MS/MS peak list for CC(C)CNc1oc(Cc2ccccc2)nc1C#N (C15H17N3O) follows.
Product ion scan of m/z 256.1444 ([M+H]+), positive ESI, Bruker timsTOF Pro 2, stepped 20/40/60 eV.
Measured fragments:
256.1448 (32) 200.0825 (4) 178.0976 (5) 122.0352 (6) 119.0491 (3) 91.0544 (100) 84.0808 (4) 65.0386 (3)
Collision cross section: 166.6
